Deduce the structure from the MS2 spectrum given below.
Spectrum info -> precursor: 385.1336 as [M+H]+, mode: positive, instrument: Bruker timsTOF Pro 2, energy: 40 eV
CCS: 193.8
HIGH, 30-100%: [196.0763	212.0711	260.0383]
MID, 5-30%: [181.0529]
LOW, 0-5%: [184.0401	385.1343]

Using [M+H]+, the arithmetic 385.1336 - 1.0073 gives 384.1263 Da for M.
Taking C19H20N4O3S from the 134 candidates at 10 ppm (+1.9 ppm error, RDBE 12).
The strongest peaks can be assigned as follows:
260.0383 C13H10NO3S+, loss of C6H11N3
196.0763 C13H10NO+, loss of C6H11N3O2S
Fragmentation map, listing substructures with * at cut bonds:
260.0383 *S(=O)(=O)c1ccc2c3c(cccc13)C(=O)N2CC
196.0763 *c1ccc2c3c(cccc13)C(=O)N2CC
Answer: C19H20N4O3S, CCN1C(=O)c2cccc3c(S(=O)(=O)NCCCn4ccnc4)ccc1c23
